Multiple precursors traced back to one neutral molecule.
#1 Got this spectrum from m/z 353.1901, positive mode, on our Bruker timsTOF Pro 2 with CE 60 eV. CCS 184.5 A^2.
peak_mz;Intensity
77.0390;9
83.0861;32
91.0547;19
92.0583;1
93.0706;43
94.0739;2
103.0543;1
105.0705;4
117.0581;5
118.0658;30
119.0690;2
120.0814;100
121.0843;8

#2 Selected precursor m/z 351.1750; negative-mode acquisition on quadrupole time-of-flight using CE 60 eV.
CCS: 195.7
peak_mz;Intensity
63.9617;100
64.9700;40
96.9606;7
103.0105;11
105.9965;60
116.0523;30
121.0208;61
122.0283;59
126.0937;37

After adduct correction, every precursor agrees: 352.1828 from 353.1901 as [M+H]+; 352.1823 from 351.1750 as [M-H]-.
Formula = C18H28N2O3S
Fragments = from the [M+H]+ precursor, 120.0814 C8H10N+, 118.0658 C8H8N+, 93.0706 C7H9+, 91.0547 C7H7+, 83.0861 C6H11+
Smiles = O=S(=O)(Cc1ccccc1CNC(=O)C1CCCCC1)NC(C)C
